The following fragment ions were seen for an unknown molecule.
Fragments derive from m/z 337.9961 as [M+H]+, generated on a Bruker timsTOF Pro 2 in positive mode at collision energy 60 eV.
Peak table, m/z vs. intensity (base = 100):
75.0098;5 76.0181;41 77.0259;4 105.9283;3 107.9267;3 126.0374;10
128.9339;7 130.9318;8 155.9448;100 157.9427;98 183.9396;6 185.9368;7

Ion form [M+H]+; neutral M computed as 337.9961 - 1.0073 = 336.9888.
The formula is C13H12BrN3OS (+1.1 ppm, RDBE 9).
Explained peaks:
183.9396 C6H3BrNO+, loss of C7H10N2S
155.9448 C5H3BrN+, loss of C8H10N2OS
77.0259 C5H3N+, loss of C8H10BrN2OS
76.0181 C5H2N+, loss of C8H11BrN2OS
75.0098 C5HN+, loss of C8H12BrN2OS
Spectrum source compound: Cc1csc(N(C(=O)c2cncc(Br)c2)C2CC2)n1, C13H12BrN3OS.
